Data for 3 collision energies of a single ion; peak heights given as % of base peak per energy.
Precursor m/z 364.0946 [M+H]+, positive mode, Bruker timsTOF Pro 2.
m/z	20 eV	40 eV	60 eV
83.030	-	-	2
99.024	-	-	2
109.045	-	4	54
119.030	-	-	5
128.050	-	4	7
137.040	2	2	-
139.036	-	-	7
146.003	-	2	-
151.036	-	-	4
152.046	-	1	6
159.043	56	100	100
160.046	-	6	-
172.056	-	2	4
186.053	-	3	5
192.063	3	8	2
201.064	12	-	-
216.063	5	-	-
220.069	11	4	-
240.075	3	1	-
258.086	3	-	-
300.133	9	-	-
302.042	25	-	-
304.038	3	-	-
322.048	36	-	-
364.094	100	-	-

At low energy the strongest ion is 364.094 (C14H17F3N3O3S+), but at high energy 159.043 (C8H6F3+) outgrows it.
{"fragments": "322.048 C11H11F3N3O3S+; 302.042 C11H10F2N3O3S+; 159.043 C8H6F3+; 109.045 C7H6F+", "formula": "C14H16F3N3O3S", "smiles": "CCCn1c(CO)nnc1S(=O)(=O)Cc1ccccc1C(F)(F)F", "name": "(4-propyl-5-{[2-(trifluoromethyl)phenyl]methanesulfonyl}-4H-1,2,4-triazol-3-yl)methanol"}
